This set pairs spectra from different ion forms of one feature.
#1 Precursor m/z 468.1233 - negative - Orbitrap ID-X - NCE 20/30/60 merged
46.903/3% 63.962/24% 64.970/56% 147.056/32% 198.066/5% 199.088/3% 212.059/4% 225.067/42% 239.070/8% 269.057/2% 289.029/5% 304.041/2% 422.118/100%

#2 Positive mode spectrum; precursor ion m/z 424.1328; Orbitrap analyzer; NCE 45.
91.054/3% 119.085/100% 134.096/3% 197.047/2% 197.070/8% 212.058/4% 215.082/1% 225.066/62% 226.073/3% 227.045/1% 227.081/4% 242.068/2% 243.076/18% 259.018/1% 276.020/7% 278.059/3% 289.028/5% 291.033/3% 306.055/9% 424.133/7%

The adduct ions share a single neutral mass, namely 423.1251 from 468.1233 as [M+HCOO]-; 423.1255 from 424.1328 as [M+H]+.
- What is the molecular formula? C22H21N3O4S
- Major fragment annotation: from the [M+HCOO]- precursor, 422.118 C22H20N3O4S-, 289.029 C13H9N2O4S-, 225.067 C13H9N2O2-, 64.970 HO2S-, 63.962 O2S-
- Deduced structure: c1(CNS(=O)(=O)c2ccc3c(c2)C(=O)N(C)c2ncccc2O3)ccc(C)c(C)c1
